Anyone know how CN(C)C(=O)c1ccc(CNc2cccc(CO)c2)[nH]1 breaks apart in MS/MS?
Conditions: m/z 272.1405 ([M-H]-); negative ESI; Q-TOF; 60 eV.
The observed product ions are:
strong (>30%): 92.0497 [C6H6N-] 122.0608 [C7H8NO-]
medium (5-30%): 120.0444 [C7H6NO-]
weak (<5%): 104.0492 [C7H6N-]
Collision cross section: 185.3
